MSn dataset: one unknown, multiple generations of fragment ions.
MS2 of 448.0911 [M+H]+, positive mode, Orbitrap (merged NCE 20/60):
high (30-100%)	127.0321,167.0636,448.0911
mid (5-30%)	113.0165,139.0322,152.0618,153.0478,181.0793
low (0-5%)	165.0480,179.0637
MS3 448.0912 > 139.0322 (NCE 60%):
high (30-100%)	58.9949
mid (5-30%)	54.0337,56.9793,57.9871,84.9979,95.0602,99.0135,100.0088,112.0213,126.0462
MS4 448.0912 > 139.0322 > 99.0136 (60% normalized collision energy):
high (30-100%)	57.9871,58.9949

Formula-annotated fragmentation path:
C21H23ClN3O2S2+ -(C15H16ClNO2S)-> C6H7N2S+ -(C2H2N)-> C4H5NS+
1. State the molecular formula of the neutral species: C21H22ClN3O2S2
2. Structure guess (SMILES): c1(Cl)ccc(-c2cccc(S(=O)(=O)NCC3CCCN(c4nccs4)C3)c2)cc1
